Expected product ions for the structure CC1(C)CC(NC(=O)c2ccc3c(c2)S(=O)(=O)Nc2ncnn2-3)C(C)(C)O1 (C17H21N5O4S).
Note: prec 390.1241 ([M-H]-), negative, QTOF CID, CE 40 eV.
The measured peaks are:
122.0069 3
156.0444 7
157.0523 17 C8H5N4-
200.0578 5 C9H6N5O-
244.1343 9 C15H18NO2-
254.1045 7 C13H12N5O-
268.1204 3 C14H14N5O-
271.1453 6
287.1397 4
302.1512 17
326.1624 100 C17H20N5O2-
330.1456 3
390.1235 34 C17H20N5O4S-
CCS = 197.8
